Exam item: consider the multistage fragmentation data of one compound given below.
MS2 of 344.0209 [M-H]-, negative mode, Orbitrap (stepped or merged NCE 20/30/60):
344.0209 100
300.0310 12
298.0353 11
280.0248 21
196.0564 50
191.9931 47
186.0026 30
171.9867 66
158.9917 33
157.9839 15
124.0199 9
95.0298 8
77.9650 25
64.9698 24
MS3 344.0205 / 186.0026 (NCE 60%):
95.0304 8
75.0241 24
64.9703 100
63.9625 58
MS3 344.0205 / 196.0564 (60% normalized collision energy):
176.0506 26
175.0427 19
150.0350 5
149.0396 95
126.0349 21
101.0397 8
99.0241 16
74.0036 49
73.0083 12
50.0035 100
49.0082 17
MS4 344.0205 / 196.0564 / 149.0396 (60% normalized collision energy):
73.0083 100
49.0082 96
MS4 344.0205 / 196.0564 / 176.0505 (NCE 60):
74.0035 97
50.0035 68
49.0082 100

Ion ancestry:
C14H9F3NO4S-, minus C7H4F2O2 gives C7H5FNO2S-
Q: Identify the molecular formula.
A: C14H10F3NO4S
Q: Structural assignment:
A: O=C(O)c1ccc(F)c(CNS(=O)(=O)c2ccc(F)cc2F)c1
